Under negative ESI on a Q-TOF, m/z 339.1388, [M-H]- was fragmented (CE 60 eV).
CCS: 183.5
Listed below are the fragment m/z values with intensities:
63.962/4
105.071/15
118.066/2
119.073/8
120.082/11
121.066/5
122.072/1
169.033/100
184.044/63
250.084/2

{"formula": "C16H24N2O4S", "rdbe": "6", "groups": "carboxylic acid; tertiary amine; sulfonamide; benzene ring; piperidine", "name": "5-(dimethylamino)-1-(3,4-dimethylbenzenesulfonyl)piperidine-3-carboxylic acid", "smiles": "Cc1ccc(S(=O)(=O)N2CC(C(=O)O)CC(N(C)C)C2)cc1C"}
